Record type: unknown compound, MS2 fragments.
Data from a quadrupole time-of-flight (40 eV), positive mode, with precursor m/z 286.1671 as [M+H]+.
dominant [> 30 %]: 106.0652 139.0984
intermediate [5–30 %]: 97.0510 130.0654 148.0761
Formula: C15H19N5O
Smiles: CC(=O)Nc1ccccc1CNc1nnc2n1CCCC2
